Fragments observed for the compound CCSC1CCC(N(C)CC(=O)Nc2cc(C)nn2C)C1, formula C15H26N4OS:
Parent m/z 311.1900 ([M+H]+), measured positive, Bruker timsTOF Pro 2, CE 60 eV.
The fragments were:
	65.0386:0.18
	67.0544:1.00
	75.0259:0.24
	82.0647:0.02
	94.0654:0.04
	95.0607:0.04
	97.0633:0.08
	112.0874:0.34
	124.0860:0.03
	129.0742:0.09
	172.1163:0.07
Ion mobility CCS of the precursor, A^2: 177.7
